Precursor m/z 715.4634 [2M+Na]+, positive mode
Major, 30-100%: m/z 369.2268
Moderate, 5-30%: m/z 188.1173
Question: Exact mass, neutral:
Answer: 346.2369
Question: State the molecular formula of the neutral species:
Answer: C19H30N4O2
Question: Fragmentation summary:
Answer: 369.2268 C19H30N4NaO2+
Question: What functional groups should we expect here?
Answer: urea; piperidine; pyrazole
Question: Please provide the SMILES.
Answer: C1CCC(NC(=O)N2CCCC(n3cc(C)cn3)C2)C12CCOCC2
Question: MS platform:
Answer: Bruker timsTOF Pro 2
Question: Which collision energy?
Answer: 20/40/60 eV combined
Question: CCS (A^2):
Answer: 260.9
